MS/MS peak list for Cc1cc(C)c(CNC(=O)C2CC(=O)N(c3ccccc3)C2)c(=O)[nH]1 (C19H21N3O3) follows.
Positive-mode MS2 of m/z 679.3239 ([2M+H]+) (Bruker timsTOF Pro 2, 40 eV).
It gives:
> 124.0758|8
> 136.0760|100
> 205.0984|3
> 235.1080|7
> 340.1654|88
Collision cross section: 246.3
